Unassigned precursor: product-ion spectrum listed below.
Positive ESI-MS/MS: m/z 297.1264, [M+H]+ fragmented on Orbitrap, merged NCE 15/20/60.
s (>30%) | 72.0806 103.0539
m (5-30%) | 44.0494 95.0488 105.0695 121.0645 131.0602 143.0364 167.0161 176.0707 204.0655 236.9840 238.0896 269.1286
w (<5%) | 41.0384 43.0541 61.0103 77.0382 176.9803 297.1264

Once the [M+H]+ adduct is accounted for, M = 297.1264 - 1.0073 = 296.1191 Da.
Searched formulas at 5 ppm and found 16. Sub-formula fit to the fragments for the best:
C14H20N2O3S -1.1 ppm, 91%
C15H13FN6 +1.9 ppm, 70%
C12H14F2N6O -2.0 ppm, 82%
C8H21N6O2PS +2.3 ppm, 70%
With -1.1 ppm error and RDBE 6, C14H20N2O3S fits the fragments better than the alternatives.
Top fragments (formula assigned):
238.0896 C12H16NO2S+, loss of C2H5NO
167.0161 C8H7O2S+, loss of C6H14N2O
105.0695 C8H9+, loss of C6H12N2O3S
103.0539 C8H7+, loss of C6H14N2O3S
77.0382 C6H5+, loss of C8H16N2O3S; phenyl
72.0806 C4H10N+, loss of C10H11NO3S
44.0494 C2H6N+, loss of C12H15NO3S
Here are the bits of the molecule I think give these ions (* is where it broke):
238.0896 *CN(CCC)S(=O)(=O)c1ccc(C=C)cc1
167.0161 *S(=O)(=O)c1ccc(C=C)cc1
105.0695 *c1ccc(C=C)cc1
103.0539 *c1ccc(C=C)cc1
ID: C=Cc1ccc(S(=O)(=O)N(CCC)CC(=O)NC)cc1  FORMULA: C14H20N2O3S
